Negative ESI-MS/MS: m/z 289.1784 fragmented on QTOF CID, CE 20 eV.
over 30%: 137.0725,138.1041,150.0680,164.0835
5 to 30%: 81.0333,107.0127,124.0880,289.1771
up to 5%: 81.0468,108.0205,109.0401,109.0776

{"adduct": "[M-H]-", "candidate_formulas": "C16H25F3O (-0.3 ppm), C14H22N6O (+0.6 ppm), C19H24F2 (+3.7 ppm), C16H31ClS (+7.5 ppm); 13 CHNOPSFCl formulas within 10 ppm", "formula": "C14H22N6O", "precursor_ion": "C14H21N6O-", "fragments": "164.0835 C8H10N3O-, 150.0680 C7H8N3O-, 138.1041 C7H12N3-, 137.0725 C7H9N2O-, 124.0880 C6H10N3-", "smiles": "Cc1nn(C)c(C)c1NC(=O)Nc1cnn(CC(C)C)c1", "name": "3-[1-(2-methylpropyl)-1H-pyrazol-4-yl]-1-(1,3,5-trimethyl-1H-pyrazol-4-yl)urea"}
